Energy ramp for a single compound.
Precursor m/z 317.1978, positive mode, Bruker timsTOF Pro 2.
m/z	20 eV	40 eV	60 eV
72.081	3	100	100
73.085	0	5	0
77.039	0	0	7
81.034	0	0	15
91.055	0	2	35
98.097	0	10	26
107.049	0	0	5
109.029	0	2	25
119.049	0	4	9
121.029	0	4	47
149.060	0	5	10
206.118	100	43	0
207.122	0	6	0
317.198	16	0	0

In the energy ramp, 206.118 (C12H16NO2+) starts as the base peak and 72.081 (C4H10N+) ends as it.
Adduct	[M+H]+
Formula	C17H24N4O2
Smiles	CCN(Cc1nnc(C)n1CC)CC1COc2ccccc2O1
Name	[(2,3-dihydro-1,4-benzodioxin-2-yl)methyl](ethyl)[(4-ethyl-5-methyl-4H-1,2,4-triazol-3-yl)methyl]amine
